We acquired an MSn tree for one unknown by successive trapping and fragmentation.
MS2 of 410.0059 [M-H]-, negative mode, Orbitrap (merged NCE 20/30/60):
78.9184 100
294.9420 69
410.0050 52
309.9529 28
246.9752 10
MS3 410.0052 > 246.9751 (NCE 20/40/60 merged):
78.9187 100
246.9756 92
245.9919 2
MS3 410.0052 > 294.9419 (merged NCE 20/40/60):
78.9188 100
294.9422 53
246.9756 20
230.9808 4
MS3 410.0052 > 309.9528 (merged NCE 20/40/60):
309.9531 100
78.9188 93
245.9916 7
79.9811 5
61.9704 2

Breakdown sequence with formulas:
C17H17BrNO4S- -(C5H9NO2)-> C12H8BrO2S-
C17H17BrNO4S- -(C5H8O2)-> C12H9BrNO2S-
- Formula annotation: C17H18BrNO4S
- SMILES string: CC(C)C(NS(=O)(=O)c1ccc(-c2ccc(Br)cc2)cc1)C(=O)O
